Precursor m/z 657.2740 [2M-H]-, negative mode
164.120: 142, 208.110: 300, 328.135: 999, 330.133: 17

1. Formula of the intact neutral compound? C14H23N3O4S
2. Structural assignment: Cc1nc(C2CCCN(S(=O)(=O)CC(C)C)C2)[nH]c1C(=O)O
3. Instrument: Bruker timsTOF Pro 2
4. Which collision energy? 20/40/60 eV combined
5. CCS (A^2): 250.7
